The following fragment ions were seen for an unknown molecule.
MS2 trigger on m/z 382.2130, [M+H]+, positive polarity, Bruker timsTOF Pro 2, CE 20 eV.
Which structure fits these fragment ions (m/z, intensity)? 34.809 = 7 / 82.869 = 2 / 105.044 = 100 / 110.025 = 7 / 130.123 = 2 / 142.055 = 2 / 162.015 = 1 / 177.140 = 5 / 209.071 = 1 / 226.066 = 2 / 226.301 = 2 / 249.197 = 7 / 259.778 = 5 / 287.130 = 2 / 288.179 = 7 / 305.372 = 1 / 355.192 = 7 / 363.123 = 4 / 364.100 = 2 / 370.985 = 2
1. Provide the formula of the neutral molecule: C22H27N3O3
2. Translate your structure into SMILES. O=C(NCc1ccc(CN2CCC(O)CC2)cc1)NC1COc2ccccc21
